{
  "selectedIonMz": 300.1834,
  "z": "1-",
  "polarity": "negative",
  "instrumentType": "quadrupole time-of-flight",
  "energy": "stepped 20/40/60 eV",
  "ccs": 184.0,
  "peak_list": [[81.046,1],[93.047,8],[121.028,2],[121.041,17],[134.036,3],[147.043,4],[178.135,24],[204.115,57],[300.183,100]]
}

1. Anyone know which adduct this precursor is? [M-H]-
2. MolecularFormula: C16H23N5O
3. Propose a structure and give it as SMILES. Cc1nccn1CC(=O)Nc1cc(C2CCCCCC2)[nH]n1
